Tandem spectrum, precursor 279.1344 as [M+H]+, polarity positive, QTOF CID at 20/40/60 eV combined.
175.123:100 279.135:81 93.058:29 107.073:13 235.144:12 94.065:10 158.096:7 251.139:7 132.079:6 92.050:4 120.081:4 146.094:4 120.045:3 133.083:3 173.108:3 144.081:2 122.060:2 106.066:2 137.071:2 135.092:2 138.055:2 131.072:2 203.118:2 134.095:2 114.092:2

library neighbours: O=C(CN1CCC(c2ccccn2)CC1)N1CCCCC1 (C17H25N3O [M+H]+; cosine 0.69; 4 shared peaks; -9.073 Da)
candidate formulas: C14H18N2O4 (+1.7 ppm), C9H19ClN6O2 (+4.8 ppm), C13H23ClO4 (-4.9 ppm), C12H23FN2S2 (-5.6 ppm); 19 CHNOPSFCl formulas within 10 ppm
formula: C14H18N2O4
fragments: 235.144 C13H19N2O2+, 175.123 C11H15N2+, 93.058 C6H7N+
smiles: COCC1(C(=O)O)CCCN1C(=O)c1ccnc(C)c1
